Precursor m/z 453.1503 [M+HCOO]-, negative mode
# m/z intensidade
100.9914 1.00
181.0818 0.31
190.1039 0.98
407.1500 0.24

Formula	C20H23ClF2N4O
Fragments	190.1039 C12H13FN-; 181.0818 C11H11F2-; 100.9914 C3H2ClN2-
Smiles	O=C(NCC1(c2cccc(F)c2F)CCCC1)N1CCC(n2cc(Cl)cn2)C1
Instrument	Bruker timsTOF Pro 2
Collision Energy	stepped 20/40/60 eV
Ccs	199.4
